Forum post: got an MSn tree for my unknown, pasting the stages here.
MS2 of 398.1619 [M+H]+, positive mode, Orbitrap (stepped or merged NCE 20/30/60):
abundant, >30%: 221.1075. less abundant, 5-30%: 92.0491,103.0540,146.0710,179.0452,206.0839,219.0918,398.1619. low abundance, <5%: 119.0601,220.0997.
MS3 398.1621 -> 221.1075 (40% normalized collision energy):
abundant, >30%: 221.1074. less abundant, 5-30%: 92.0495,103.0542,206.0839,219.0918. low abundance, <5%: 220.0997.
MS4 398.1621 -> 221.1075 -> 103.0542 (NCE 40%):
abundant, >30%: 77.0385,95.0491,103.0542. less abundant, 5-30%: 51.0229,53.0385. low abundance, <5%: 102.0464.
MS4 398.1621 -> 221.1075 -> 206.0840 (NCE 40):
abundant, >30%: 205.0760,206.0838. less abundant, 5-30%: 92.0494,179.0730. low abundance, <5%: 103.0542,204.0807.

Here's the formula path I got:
C23H20N5O2+ -(C8H7N3O2)-> C15H13N2+ -(C7H6N2)-> C8H7+
C23H20N5O2+ -(C8H7N3O2)-> C15H13N2+ -(CH3)-> C14H10N2+
{"formula": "C23H19N5O2", "smiles": "O=C(NC(Cc1ccccc1)c1nc2ccccc2[nH]1)c1cc(-c2ccco2)[nH]n1"}
